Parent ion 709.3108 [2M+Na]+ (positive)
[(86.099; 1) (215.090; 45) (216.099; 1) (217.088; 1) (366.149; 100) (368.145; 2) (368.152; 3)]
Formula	C20H25NO2S
Smiles	CCCc1ccc(C(NC(=O)C2CCOCC2)c2cccs2)cc1
Name	N-[(4-propylphenyl)(thiophen-2-yl)methyl]oxane-4-carboxamide
Instrument	Bruker timsTOF Pro 2
Collision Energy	60 eV
Ccs	275.3
